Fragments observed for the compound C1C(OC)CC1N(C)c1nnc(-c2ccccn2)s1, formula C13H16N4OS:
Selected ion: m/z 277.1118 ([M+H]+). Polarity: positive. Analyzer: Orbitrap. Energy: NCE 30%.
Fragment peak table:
strong (>30%): 55.054 [C4H7+] 85.065 [C5H9O+] 193.054 [C8H9N4S+] 245.086 [C12H13N4S+] 277.112 [C13H17N4OS+]
medium (5-30%): 105.045 204.059 [C10H10N3S+] 214.044 [C11H8N3S+]
weak (<5%): 45.034 [C2H5O+] 68.049 [C4H6N+] 126.025 [C5H6N2S+] 144.081 172.087 219.070 [C10H11N4S+]
